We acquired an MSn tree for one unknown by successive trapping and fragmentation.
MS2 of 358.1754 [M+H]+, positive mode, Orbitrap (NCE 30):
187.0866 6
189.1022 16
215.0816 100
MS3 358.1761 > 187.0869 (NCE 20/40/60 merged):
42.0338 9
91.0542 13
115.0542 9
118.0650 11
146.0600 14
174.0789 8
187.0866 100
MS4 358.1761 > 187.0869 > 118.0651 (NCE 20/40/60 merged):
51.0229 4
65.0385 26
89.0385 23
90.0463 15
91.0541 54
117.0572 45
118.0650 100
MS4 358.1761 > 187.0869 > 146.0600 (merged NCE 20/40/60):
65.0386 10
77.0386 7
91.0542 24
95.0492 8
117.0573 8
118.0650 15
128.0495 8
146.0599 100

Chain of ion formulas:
C19H24N3O4+ -(C8H13NO3)-> C11H11N2O+ -(C3H3NO)-> C8H8N+
C19H24N3O4+ -(C8H13NO3)-> C11H11N2O+ -(C2H3N)-> C9H8NO+
formula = C19H23N3O4
name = 4-[3-(2-methoxyphenyl)-1-methyl-1H-pyrazole-4-amido]cyclohexane-1-carboxylic acid
smiles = COc1ccccc1-c1nn(C)cc1C(=O)NC1CCC(C(=O)O)CC1
